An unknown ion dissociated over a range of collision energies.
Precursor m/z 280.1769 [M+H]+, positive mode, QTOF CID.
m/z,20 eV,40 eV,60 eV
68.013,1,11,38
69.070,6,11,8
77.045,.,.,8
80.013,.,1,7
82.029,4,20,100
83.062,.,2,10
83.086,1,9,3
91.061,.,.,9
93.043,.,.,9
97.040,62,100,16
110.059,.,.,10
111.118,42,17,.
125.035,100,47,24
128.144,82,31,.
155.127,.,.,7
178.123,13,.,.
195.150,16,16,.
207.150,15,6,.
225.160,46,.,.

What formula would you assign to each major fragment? 128.144 C8H18N+; 111.118 C8H15+; 82.029 C4H4NO+; 69.070 C5H9+; 68.013 C3H2NO+
Predicted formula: C13H21N5O2
SMILES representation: NC(=O)Cn1cc(C(=O)NCCC2CCCCC2)nn1
